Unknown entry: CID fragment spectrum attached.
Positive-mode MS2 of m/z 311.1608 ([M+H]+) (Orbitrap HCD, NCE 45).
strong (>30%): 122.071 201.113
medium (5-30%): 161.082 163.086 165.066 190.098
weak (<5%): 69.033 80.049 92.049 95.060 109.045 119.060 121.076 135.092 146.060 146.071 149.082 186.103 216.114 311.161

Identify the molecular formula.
C16H18N6O
Connectivity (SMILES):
n1cccnc1N1CCN(C(=O)c2cc3c(nn2)CCC3)CC1
